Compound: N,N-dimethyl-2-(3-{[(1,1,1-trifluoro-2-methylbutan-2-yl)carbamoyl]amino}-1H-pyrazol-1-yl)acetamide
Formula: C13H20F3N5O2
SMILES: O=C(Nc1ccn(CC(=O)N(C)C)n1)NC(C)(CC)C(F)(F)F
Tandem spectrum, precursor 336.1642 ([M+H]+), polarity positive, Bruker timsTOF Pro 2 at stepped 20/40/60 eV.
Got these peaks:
336.165 (88); 195.088 (100); 169.109 (14); 142.084 (13)
122.035 (49); 121.051 (2); 96.056 (48); 86.060 (11)
79.029 (2); 69.045 (3)
CCS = 179.0
